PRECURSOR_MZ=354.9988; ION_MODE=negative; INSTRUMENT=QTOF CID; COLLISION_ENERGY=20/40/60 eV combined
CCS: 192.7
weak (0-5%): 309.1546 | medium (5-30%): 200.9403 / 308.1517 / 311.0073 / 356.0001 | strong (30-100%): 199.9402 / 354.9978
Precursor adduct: [M-H]-. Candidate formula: C14H13ClN2O3S2. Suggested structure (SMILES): O=C(O)C1CCCN(C(=O)c2csc(-c3ccc(Cl)s3)n2)C1.
